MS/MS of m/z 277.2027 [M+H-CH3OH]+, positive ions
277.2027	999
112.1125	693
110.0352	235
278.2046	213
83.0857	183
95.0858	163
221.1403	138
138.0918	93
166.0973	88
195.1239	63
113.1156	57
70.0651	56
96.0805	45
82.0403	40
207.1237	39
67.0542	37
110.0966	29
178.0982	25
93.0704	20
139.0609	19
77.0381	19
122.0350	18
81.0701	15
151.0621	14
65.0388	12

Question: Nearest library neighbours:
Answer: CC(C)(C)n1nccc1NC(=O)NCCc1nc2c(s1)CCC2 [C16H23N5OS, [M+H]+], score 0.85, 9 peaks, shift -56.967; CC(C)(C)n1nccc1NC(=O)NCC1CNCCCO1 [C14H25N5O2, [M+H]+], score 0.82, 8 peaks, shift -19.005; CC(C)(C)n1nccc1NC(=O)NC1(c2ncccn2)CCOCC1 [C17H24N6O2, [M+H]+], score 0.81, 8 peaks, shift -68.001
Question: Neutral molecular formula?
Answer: C16H28N4O2
Question: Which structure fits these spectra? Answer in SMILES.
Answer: COC1(C)CCCN(C(=O)Nc2cnn(C(C)(C)C)c2)CC1
Question: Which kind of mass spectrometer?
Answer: Bruker timsTOF Pro 2
Question: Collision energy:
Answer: stepped 20/40/60 eV
Question: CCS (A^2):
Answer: 172.8
